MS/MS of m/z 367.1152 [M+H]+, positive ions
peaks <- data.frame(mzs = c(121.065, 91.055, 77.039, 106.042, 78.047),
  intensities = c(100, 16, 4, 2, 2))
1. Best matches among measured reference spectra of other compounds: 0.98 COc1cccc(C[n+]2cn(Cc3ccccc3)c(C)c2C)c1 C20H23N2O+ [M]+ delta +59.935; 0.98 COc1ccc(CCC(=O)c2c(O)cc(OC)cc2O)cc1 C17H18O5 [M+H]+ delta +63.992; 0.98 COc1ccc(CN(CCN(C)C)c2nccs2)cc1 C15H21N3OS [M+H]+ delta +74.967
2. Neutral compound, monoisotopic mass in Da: 366.1072
3. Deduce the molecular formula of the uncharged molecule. C17H22N2O3S2
4. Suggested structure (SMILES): CCN(CC)S(=O)(=O)c1ccc(SCc2cccc(OC)c2)nc1
5. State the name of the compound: N,N-diethyl-6-{[(3-methoxyphenyl)methyl]sulfanyl}pyridine-3-sulfonamide
6. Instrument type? Bruker timsTOF Pro 2
7. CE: 40 eV
8. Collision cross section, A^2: 185.2
